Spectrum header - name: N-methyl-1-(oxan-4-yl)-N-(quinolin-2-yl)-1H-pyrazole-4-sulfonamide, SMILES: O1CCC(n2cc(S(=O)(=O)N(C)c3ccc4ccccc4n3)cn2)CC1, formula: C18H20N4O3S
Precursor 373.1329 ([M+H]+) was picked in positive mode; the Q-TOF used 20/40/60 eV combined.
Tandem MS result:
(102.047, 0.03),(128.050, 0.09) [C9H6N+],(129.058, 0.61) [C9H7N+],(130.066, 0.53) [C9H8N+],(157.077, 0.23) [C10H9N2+],(158.085, 0.49) [C10H10N2+],(215.049, 0.03),(373.133, 1.00) [C18H21N4O3S+]
